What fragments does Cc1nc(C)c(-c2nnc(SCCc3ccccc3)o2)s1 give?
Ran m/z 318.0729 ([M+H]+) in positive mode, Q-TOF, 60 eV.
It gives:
Tall [above 30% of base peak]: 70.0288 / 70.9950 / 77.0386 [C6H5+] / 79.0545 [C6H7+] / 85.9694 [C2NOS+] / 103.0546 [C8H7+] / 105.0703 [C8H9+] / 139.0330
Collision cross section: 178.2
